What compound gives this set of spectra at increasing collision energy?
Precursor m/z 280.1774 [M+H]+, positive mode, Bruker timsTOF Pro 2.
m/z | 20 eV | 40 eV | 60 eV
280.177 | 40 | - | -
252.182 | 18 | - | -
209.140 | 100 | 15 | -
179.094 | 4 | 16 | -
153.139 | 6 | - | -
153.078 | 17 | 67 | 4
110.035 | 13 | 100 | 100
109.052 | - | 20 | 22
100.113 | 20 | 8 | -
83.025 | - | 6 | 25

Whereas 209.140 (C10H17N4O+) is the most intense fragment under gentle conditions, 110.035 (C4H4N3O+) prevails under harsh ones.
1. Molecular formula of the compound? C13H21N5O2
2. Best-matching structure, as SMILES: CC(C)CN1CCN(C(=O)c2cnn(C)n2)C(C)C1=O
